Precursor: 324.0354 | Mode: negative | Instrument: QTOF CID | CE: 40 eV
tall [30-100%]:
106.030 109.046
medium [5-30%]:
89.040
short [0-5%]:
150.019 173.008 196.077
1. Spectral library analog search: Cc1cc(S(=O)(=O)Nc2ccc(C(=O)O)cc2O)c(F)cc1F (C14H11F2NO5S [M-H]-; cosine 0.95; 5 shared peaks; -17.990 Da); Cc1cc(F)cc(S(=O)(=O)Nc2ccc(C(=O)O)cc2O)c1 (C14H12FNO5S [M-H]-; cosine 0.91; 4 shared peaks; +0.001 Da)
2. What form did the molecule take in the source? [M-H]-
3. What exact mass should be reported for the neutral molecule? 325.0420
4. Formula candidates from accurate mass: C14H12FNO5S (+2.0 ppm), C12H14F3NO2S2 (+2.7 ppm), C9H13ClF5N3S (-3.7 ppm), C12H15ClF2NO3P (-6.0 ppm), C13H15Cl2F2NO2 (-6.5 ppm); 83 CHNOPSFCl formulas within 10 ppm
5. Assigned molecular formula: C14H12FNO5S
6. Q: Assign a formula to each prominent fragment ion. 173.008 C7H6FO2S-; 150.019 C7H4NO3-; 109.046 C7H6F-
7. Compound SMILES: Cc1cccc(F)c1S(=O)(=O)Nc1ccc(C(=O)O)cc1O
